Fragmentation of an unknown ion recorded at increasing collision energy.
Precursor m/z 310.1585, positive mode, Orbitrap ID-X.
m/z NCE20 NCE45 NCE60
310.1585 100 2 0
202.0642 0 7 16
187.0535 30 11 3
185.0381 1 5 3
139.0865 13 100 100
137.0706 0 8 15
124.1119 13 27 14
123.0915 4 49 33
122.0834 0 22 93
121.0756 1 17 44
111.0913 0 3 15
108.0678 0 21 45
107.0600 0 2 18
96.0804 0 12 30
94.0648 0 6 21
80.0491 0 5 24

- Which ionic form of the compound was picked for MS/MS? [M+H]+
- For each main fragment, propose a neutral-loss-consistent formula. 202.0642 C7H12N3O2S+; 187.0535 C7H11N2O2S+; 124.1119 C8H14N+; 123.0915 C7H11N2+; 122.0834 C7H10N2+; 121.0756 C7H9N2+; 108.0678 C6H8N2+; 107.0600 C6H7N2+
- Assigned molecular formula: C15H23N3O2S
- Structure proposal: CN(C)c1ccc(S(=O)(=O)N2CCCC2C2CCC2)cn1
- So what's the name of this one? 5-[(2-cyclobutylpyrrolidin-1-yl)sulfonyl]-N,N-dimethylpyridin-2-amine
